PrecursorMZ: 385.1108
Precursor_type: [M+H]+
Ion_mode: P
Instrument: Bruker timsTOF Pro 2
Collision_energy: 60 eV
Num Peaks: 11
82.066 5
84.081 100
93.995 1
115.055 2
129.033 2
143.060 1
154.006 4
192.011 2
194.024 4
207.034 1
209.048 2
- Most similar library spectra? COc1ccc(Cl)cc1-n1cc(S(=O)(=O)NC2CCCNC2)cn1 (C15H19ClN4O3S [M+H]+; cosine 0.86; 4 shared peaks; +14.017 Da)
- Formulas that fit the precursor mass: C10H23ClF2N4O5S (-2.7 ppm), C16H21ClN4O3S (+3.2 ppm), C14H20F3N2O5P (-6.9 ppm); 162 CHNOPSFCl formulas within 10 ppm
- Which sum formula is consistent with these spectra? C16H21ClN4O3S
- Molecular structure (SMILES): COc1ccc(Cl)cc1-n1cc(S(=O)(=O)N(C)C2CCNCC2)cn1
